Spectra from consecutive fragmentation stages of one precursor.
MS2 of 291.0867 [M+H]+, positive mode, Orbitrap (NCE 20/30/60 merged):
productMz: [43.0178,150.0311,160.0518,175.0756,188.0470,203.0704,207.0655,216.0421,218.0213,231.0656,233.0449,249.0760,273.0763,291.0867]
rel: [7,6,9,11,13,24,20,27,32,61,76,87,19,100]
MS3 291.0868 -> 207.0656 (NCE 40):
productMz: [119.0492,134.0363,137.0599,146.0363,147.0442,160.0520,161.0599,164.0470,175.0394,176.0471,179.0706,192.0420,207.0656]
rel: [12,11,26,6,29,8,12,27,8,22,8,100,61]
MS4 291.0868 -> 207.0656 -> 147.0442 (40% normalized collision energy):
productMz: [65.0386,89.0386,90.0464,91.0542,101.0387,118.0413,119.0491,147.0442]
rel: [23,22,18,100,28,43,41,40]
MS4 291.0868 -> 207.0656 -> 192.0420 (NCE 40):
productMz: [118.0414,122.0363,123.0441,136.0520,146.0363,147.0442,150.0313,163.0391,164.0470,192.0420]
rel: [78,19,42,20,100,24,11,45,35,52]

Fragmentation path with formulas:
C15H15O6+ -(C4H4O2)-> C11H11O4+ -(C2H4O2)-> C9H7O2+
C15H15O6+ -(C4H4O2)-> C11H11O4+ -(CH3)-> C10H8O4+
{"formula": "C15H14O6", "smiles": "COc1cc(O)cc2cc3c(c(O)c12)C(=O)CC(C)(O)O3", "name": "O8-Demethylfonsecin B", "main_genus": "Aspergillus"}
